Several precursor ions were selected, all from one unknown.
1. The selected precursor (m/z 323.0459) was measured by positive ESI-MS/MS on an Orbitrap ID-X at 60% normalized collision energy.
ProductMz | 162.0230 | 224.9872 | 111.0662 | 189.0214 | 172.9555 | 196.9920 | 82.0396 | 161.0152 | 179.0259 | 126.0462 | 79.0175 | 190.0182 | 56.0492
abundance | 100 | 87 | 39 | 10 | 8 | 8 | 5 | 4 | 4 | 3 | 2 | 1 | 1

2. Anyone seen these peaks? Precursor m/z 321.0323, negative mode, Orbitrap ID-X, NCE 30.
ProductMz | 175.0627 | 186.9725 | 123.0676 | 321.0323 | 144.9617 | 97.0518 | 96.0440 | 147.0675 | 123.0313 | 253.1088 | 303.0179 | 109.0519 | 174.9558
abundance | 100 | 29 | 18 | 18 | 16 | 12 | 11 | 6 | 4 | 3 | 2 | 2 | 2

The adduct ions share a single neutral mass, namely 322.0386 from 323.0459 as [M+H]+; 322.0396 from 321.0323 as [M-H]-.
Molecular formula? C14H12Cl2N4O. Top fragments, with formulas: from the [M+H]+ precursor, 224.9872 C11H7Cl2O+, 196.9920 C10H7Cl2+, 162.0230 C10H7Cl+, 111.0662 C4H7N4+, 82.0396 C3H4N3+. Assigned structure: Cc1nc(NCc2ccc(-c3cc(Cl)cc(Cl)c3)o2)n[nH]1.
